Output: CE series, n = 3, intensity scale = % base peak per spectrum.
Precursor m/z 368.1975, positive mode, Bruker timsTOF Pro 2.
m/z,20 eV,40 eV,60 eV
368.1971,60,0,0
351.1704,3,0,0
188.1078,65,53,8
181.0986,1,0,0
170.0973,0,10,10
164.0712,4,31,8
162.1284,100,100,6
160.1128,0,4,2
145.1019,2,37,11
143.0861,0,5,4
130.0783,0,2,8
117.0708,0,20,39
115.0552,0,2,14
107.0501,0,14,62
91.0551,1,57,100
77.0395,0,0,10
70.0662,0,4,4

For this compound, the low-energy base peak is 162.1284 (C11H16N+) and the high-energy base peak is 91.0551 (C7H7+).
Note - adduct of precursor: [M+H]+. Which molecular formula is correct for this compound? C21H25N3O3. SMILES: NC(=O)COc1cccc(CNC(=O)N2CCCC2Cc2ccccc2)c1.
